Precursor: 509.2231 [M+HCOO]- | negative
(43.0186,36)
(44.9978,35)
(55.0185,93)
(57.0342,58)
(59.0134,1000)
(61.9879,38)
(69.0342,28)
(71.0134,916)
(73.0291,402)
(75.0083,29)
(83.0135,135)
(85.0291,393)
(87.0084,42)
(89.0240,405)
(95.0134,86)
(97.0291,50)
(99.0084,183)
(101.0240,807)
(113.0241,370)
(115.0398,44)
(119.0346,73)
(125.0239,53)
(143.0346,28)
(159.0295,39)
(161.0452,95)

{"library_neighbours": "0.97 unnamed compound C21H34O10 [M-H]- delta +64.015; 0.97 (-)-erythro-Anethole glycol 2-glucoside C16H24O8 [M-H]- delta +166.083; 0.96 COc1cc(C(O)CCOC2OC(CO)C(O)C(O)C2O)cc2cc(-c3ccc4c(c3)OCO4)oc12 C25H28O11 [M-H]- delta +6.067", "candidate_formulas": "C21H36O11 (-1.9 ppm), C16H33N8O6P (-2.5 ppm), C16H38FN4O6PS (+3.3 ppm); 94 CHNOPSFCl formulas within 5 ppm", "formula": "C21H36O11", "precursor_ion": "C22H37O13-", "class": "Organooxygen compounds / Carbohydrates and carbohydrate conjugates", "groups": "alcohol, glycoside", "smiles": "CC12CCC(C(OC3OC(COC4OCC(O)(CO)C4O)C(O)C(O)C3O)C1)C(C)(C)O2", "instrument": "Orbitrap ID-X", "collision_energy": "NCE 60"}
